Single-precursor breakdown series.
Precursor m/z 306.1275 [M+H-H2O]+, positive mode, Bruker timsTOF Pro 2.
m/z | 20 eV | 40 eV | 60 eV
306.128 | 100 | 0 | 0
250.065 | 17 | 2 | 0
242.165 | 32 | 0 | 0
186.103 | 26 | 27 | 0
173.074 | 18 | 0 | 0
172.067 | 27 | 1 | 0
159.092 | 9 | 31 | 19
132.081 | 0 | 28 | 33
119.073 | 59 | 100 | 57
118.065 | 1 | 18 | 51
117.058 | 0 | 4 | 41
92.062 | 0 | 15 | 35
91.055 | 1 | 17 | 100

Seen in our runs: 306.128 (C15H20N3O2S+) tops the low-energy scan, 91.055 (C7H7+) tops the high-energy scan.
{"fragments": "250.065 C11H12N3O2S+, 119.073 C8H9N+, 118.065 C8H8N+, 117.058 C8H7N+, 91.055 C7H7+", "formula": "C15H21N3O3S", "smiles": "c1nc(S(=O)(=O)Nc2cc(CO)ccc2C)cn1C(C)CC"}
